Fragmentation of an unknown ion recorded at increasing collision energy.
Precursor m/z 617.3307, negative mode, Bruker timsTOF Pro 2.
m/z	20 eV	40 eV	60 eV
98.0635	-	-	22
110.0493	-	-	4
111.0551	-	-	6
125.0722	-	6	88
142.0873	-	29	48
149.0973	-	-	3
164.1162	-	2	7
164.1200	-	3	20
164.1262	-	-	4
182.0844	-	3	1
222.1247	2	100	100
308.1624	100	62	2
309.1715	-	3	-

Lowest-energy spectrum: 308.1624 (C15H22N3O4-) on top. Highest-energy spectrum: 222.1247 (C11H16N3O2-) on top.
Which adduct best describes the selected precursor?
[2M-H]-
Main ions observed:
308.1624 C15H22N3O4-, 222.1247 C11H16N3O2-, 164.1200 C9H14N3-, 142.0873 C7H12NO2-, 125.0722 C6H9N2O-
What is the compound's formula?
C15H23N3O4
2D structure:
Cc1nn(C)c(C)c1OCC(=O)N(CC(C)C(=O)O)C1CC1
